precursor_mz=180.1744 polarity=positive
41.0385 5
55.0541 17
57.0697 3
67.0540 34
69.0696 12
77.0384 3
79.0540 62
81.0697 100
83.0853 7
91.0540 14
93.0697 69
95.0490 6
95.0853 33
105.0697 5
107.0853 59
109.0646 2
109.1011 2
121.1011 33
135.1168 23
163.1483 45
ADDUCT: [M+H]+
CANDIDATE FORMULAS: C12H21N (-1.5 ppm)
FORMULA: C12H21N
NEUTRAL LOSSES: H3N (ammonia) to 163.1483
SMILES: CC(N)C12CC3CC(CC(C3)C1)C2
NAME: rimantadine
INSTRUMENT: Orbitrap ID-X
COLLISION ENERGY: NCE 60%
